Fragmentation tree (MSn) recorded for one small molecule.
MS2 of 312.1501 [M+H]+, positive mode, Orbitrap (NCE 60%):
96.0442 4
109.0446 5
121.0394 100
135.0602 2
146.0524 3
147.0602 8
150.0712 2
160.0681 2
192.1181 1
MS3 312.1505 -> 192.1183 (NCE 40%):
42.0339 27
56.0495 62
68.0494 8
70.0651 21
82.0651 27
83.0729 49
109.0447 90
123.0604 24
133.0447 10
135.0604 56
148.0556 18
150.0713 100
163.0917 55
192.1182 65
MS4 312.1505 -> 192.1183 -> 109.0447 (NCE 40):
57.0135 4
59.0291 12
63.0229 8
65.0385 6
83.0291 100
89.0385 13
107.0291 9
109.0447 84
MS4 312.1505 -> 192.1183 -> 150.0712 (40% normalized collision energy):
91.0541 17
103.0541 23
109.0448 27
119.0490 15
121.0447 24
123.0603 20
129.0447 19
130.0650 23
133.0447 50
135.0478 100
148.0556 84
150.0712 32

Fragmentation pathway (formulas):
C18H19FN3O+ -(C6H4N2O)-> C12H15FN+ -(C3H6)-> C9H9FN+
Q: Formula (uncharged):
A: C18H18FN3O
Q: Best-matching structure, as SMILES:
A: O=C(Nc1ccncc1)N1CCC(=Cc2ccccc2F)CC1
